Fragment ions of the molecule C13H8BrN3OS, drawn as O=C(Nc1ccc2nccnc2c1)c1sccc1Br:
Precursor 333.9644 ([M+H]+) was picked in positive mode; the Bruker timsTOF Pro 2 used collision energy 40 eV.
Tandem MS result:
81.9878 (2), 146.0722 (8), 147.0558 (27), 160.9071 (3), 172.0515 (5), 188.9012 (100), 333.9651 (4)
CCS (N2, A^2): 165.1
